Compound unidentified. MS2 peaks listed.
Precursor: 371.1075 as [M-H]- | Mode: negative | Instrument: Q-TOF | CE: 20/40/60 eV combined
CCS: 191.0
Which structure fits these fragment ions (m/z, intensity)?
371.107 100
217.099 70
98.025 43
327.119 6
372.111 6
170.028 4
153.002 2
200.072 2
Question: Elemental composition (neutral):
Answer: C19H20N2O4S
Question: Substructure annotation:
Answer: carboxylic acid; amide; lactam; benzene ring; thiophene
Question: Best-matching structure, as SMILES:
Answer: c1ccccc1CN1CC(C(=O)NC(CC(=O)O)c2cccs2)CC1=O
